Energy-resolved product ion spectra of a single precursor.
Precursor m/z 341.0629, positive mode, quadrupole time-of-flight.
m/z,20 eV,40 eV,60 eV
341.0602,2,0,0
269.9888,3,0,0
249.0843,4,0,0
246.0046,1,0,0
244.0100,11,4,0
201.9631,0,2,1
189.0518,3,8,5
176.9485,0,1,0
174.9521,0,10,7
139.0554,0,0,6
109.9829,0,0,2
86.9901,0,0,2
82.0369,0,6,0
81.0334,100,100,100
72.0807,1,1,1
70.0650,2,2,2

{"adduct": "[M+H]+", "formula": "C14H16N2O4S2", "smiles": "O=C(NCc1ccco1)c1sccc1S(=O)(=O)N1CCCC1"}
